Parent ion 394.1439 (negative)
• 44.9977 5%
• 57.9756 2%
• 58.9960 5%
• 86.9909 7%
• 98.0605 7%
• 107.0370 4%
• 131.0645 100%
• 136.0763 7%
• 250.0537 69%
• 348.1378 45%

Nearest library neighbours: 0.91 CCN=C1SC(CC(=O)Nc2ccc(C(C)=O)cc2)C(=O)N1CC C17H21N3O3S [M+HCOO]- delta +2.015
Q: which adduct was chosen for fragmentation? [M+HCOO]-
Formula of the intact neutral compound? C17H23N3O3S
Proposed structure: CCN=C1SC(C(=O)Nc2cccc(OCC)c2)CC(=O)N1CC
Which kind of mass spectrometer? Orbitrap ID-X, MSn scans merged into one pseudo-MS2
Energy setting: merged NCE 15/20/40/60
